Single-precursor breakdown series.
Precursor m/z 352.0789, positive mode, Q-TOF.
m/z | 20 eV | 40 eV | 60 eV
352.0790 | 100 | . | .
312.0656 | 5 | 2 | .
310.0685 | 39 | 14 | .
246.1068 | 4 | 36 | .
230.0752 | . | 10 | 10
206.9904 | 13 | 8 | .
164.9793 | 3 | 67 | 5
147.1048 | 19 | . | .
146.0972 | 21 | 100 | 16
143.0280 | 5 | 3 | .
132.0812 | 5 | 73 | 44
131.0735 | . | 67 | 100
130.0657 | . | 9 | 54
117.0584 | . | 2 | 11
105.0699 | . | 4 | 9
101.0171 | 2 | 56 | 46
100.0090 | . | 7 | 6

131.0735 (C9H9N+) becomes the base peak at high energy, while 352.0790 (C15H18N3O3S2+) holds that role at low energy.
The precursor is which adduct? [M+H]+
Q: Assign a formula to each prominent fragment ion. 310.0685 C13H16N3O2S2+, 164.9793 C3H5N2O2S2+, 147.1048 C10H13N+, 146.0972 C10H12N+, 132.0812 C9H10N+, 131.0735 C9H9N+, 130.0657 C9H8N+, 101.0171 C3H5N2S+
Neutral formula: C15H17N3O3S2
Connectivity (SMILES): CC(=O)Nc1ncc(S(=O)(=O)N2c3ccccc3CC2(C)C)s1
